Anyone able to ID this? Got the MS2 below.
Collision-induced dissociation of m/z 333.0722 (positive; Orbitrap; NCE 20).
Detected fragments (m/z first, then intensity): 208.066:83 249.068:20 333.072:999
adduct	[M+H]+
fragments	208.066 C10H12N2OS+
formula	C16H16N2O2S2
rdbe	10
smiles	CCOc1ccc2c(c1)nc(SCC(=O)c1cccs1)n2C
